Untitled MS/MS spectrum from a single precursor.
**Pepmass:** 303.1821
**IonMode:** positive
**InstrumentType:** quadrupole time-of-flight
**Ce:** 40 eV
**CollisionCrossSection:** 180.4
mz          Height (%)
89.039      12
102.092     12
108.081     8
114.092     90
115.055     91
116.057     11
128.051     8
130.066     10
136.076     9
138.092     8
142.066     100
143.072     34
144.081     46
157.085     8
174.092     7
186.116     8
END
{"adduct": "[M+H]+", "precursor_ion": "C16H23N4O2+", "fragments": "114.092 C6H12NO+, 102.092 C5H12NO+, 89.039 C7H5+", "formula": "C16H22N4O2", "smiles": "c1(COC)cccc(-n2cc(CN3CCOCC3C)nn2)c1", "name": "(3R)-4-({1-[3-(methoxymethyl)phenyl]-1H-1,2,3-triazol-4-yl}methyl)-3-methylmorpholine"}
